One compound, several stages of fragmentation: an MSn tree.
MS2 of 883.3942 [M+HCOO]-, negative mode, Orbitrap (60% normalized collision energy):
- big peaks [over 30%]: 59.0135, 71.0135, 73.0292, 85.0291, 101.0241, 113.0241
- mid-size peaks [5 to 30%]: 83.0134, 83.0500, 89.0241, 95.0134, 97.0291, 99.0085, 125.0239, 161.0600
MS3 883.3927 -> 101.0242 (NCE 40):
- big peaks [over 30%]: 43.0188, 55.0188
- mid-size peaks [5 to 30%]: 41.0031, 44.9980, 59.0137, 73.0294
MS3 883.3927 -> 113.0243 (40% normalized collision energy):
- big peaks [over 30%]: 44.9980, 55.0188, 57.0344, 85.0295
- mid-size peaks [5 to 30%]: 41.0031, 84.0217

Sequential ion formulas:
C43H63O19- -(C39H58O16)-> C4H5O3-
C43H63O19- -(C38H58O16)-> C5H5O3-
{"formula": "C42H62O17", "np_class": "Terpenoids / Steroids", "smiles": "COC1CC(OC2CCC3(C)C(CCC45OC46CC=C(C4=CC(=O)OC4)C6(C)CCC35)C2)OC(C)C1OC1OC(COC2OC(CO)C(O)C(O)C2O)C(O)C(O)C1O", "name": "Dehydroadynerigenin beta-neritrioside", "reported_from": "Nerium oleander"}
